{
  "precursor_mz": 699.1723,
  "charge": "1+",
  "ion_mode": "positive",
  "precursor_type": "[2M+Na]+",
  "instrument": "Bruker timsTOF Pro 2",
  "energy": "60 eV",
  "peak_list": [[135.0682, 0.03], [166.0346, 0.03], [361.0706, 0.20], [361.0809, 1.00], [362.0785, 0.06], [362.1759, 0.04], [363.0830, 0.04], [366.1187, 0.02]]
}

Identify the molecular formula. C13H17F3N2O3S
